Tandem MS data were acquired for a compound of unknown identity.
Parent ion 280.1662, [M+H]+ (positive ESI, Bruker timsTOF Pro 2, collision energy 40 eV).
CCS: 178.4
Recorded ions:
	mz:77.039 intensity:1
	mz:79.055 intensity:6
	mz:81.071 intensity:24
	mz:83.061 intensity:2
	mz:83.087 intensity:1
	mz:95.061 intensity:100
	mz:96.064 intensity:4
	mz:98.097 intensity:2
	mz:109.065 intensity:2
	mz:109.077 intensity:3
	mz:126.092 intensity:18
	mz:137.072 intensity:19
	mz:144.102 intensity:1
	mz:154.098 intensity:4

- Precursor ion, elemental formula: C14H22N3O3+
- m/z 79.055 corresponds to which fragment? C6H7+
- Anyone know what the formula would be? C14H21N3O3
- Ring/double-bond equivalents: 6
- Which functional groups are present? carboxylic acid; amide; pyrazole
- Putative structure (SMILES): Cn1cc(CCC(=O)NC2CCC(C(=O)O)CC2)cn1
